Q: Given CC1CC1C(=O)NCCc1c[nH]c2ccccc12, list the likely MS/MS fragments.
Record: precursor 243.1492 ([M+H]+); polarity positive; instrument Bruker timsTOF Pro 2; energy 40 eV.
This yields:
(144.082, 100)
(143.074, 15)
(117.071, 13)
(127.055, 9)
(115.055, 6)
(83.050, 6)
(117.058, 3)
CCS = 154.5
